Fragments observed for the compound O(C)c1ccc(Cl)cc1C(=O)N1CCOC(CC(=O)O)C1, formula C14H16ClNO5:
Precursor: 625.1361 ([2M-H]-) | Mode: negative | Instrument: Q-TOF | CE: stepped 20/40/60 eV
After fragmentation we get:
MAJOR (>30%): 312.063. MODERATE (5-30%): 185.000. MINOR (<5%): 170.986; 206.037.
Ion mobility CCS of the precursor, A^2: 231.6
